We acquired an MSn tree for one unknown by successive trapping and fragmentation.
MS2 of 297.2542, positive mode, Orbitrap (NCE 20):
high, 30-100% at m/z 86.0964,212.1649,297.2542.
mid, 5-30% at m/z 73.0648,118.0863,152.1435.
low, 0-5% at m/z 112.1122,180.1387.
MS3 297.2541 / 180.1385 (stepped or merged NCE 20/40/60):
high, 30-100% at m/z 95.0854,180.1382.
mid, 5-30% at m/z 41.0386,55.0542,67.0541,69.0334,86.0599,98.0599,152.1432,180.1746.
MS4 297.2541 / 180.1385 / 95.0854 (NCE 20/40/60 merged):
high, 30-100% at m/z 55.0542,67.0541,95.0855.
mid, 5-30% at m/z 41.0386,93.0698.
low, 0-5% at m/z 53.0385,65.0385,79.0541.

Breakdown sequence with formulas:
C17H33N2O2+, minus C6H15NO gives C11H18NO+, minus C4H7NO gives C7H11+
{"adduct": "[M+H]+", "formula": "C17H32N2O2", "smiles": "COC(C)(C)C(=O)NCC1(N2CCCCC2)CCCCC1"}
